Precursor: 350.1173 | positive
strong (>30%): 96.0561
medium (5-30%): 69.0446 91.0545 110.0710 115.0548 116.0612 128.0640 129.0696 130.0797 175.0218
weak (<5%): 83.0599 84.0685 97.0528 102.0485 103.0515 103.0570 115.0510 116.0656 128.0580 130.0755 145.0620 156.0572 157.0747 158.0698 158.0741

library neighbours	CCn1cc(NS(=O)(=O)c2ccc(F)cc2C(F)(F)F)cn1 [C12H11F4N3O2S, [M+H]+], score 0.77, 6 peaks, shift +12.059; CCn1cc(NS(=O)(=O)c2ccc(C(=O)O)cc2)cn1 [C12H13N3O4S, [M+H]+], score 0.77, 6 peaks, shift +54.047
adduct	[M+H]+
formula	C16H19N3O4S
groups	carboxylic acid; sulfonamide; benzene ring; pyrazole
smiles	CCn1cc(NS(=O)(=O)c2cc(C(=O)O)cc3c2CCCC3)cn1
instrument	Bruker timsTOF Pro 2
collision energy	60 eV
ccs	182.9
